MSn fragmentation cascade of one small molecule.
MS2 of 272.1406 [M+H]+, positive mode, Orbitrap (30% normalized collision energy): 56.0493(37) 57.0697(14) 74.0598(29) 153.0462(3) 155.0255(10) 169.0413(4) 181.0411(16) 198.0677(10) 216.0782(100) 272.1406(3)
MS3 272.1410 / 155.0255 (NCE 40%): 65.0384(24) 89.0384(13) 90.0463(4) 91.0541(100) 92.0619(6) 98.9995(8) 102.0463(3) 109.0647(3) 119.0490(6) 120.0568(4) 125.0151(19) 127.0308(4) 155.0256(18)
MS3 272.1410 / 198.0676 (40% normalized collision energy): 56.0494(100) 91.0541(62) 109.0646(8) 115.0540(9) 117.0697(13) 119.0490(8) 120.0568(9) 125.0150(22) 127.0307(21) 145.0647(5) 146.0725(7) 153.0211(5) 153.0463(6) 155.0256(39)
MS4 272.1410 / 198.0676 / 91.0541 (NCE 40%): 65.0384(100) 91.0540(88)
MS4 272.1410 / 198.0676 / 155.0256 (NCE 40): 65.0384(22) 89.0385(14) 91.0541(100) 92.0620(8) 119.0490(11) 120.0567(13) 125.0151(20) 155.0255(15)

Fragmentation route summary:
C14H23ClNO2+, minus C6H15NO gives C8H8ClO+
C14H23ClNO2+, minus C4H10O gives C10H13ClNO+, minus C3H6ClNO gives C7H7+
C14H23ClNO2+, minus C4H10O gives C10H13ClNO+, minus C2H5N gives C8H8ClO+
Q: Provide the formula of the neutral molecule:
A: C14H22ClNO2
Q: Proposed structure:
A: c1cc(Cl)c(OCC(O)CNC(C)(C)C)cc1C
Q: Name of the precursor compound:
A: Bupranolol
